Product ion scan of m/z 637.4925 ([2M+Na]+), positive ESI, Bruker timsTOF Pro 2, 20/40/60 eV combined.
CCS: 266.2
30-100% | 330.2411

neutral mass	307.2511
formula	C19H33NO2
